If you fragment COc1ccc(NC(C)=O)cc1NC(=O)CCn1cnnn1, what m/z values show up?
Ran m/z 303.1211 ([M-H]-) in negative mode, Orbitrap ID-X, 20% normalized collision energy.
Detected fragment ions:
69.0200	47
164.0585	8
179.0816	100
233.0918	4
275.1138	23
303.1203	11
